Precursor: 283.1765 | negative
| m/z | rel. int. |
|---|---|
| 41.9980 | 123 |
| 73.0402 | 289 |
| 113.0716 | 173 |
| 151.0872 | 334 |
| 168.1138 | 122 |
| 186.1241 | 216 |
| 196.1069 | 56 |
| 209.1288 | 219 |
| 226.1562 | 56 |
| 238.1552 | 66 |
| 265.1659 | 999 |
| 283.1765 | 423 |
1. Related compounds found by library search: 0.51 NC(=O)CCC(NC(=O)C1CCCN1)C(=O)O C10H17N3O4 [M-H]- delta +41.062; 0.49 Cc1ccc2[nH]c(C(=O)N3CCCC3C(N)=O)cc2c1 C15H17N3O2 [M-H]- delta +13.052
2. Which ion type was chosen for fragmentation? [M-H]-
3. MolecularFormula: C13H24N4O3
4. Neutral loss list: H2O (water) to 265.1659
5. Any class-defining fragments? 41.9980 = cyanate
6. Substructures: amide, secondary amine, pyrrolidine
7. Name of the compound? Melanostatin
8. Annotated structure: CC(C)CC(NC(=O)C1CCCN1)C(=O)NCC(N)=O
9. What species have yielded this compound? Streptomyces clavifer
10. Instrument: Orbitrap ID-X
11. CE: NCE 30
